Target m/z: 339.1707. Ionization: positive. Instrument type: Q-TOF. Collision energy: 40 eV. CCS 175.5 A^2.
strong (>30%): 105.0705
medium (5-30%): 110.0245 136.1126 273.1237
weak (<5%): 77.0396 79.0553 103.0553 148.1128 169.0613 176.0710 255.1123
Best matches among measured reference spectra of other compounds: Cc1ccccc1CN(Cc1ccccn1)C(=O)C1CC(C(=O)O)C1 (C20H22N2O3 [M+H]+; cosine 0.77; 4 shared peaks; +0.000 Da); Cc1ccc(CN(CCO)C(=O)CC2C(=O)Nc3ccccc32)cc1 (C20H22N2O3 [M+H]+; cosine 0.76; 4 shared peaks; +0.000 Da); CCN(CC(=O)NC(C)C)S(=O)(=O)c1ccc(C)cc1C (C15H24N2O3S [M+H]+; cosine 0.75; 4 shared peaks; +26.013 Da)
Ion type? [M+H]+
What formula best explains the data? C20H22N2O3
Top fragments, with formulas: 273.1237 C15H17N2O3+; 110.0245 C5H4NO2+; 105.0705 C8H9+
Structure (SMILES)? CN(CCc1ccccc1)C(=O)CN1C(=O)C2C3C=CC(C3)C2C1=O
Identify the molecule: 2-{3,5-dioxo-4-azatricyclo[5.2.1.0,2,6]dec-8-en-4-yl}-N-methyl-N-(2-phenylethyl)acetamide
